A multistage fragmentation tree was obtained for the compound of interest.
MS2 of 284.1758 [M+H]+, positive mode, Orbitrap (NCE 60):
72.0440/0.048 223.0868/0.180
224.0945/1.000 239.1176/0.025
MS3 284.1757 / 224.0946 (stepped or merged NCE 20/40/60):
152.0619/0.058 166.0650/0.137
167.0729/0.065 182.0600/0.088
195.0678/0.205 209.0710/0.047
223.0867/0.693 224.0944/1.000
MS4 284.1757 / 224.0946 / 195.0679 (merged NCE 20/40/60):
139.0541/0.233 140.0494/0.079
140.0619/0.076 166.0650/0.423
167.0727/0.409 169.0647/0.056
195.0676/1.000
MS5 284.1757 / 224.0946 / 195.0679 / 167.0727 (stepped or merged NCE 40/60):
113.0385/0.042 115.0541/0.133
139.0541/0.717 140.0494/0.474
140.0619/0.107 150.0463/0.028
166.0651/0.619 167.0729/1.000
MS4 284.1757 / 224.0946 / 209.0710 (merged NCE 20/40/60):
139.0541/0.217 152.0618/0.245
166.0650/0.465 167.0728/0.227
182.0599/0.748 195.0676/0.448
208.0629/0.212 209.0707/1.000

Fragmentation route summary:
C17H22N3O+, minus C3H10N gives C14H12N2O+, minus CH3N gives C13H9NO+, minus CO gives C12H9N+
C17H22N3O+, minus C3H10N gives C14H12N2O+, minus CH3 gives C13H9N2O+
What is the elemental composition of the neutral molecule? C17H21N3O
Output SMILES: CN(C)C(=O)Nc1cccc(-c2ccc(N(C)C)cc2)c1
Name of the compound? Atglistatin
